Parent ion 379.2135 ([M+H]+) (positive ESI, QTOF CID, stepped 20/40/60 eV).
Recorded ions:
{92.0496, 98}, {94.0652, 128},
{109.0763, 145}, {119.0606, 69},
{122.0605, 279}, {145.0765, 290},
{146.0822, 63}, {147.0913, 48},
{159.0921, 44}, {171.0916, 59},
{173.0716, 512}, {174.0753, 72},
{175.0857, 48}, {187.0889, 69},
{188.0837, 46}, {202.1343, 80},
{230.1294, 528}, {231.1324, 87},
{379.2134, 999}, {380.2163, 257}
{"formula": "C22H26N4O2", "rdbe": "12", "groups": "amide; tertiary amine; benzene ring; pyridine; pyrimidine", "smiles": "CCN(CC(=O)Nc1c(C)cccc1C)Cc1cc(=O)n2cccc(C)c2n1"}
